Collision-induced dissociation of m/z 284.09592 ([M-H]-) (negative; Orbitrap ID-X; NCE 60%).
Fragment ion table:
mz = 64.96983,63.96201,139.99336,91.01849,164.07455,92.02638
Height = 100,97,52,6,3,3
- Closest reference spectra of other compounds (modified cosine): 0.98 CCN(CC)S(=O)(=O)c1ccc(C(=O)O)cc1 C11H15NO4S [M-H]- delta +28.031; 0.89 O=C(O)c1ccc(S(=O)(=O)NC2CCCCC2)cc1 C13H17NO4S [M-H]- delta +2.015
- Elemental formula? C13H19NO4S
- So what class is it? Benzene and substituted derivatives / Benzenesulfonamides
- Any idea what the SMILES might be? O=C(O)c1ccc(S(=O)(=O)N(CCC)CCC)cc1
- Name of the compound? probenecid
